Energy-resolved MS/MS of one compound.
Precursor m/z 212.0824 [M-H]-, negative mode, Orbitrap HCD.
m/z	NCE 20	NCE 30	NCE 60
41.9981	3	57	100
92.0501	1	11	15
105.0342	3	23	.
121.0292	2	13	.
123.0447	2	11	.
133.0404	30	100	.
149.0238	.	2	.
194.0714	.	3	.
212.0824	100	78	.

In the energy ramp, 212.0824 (C12H10N3O-) starts as the base peak and 41.9981 (CNO-) ends as it.
{"formula": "C12H11N3O", "class": "Organoheterocyclic compounds > Pyridines and derivatives > Pyridinecarboxylic acids and derivatives", "smiles": "c1cc(C(=O)NNc2ccccc2)ccn1"}
